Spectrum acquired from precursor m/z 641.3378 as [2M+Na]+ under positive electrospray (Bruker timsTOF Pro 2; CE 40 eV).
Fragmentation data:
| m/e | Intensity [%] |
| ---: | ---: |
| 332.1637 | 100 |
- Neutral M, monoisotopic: 309.1740
- Molecular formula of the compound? C17H24FNO3
